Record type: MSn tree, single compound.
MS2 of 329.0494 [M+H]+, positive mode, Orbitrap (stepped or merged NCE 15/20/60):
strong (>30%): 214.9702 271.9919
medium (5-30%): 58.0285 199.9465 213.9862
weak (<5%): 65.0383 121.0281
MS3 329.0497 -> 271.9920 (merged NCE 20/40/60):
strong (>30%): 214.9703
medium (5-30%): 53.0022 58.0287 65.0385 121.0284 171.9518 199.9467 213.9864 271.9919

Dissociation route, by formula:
C13H18BrN2O3+ -(C3H7N)-> C10H11BrNO3+
Candidate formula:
C13H17BrN2O3
Best-matching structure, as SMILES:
c1c(CNC2CC2)cc(OC)c(OCC(N)=O)c1Br
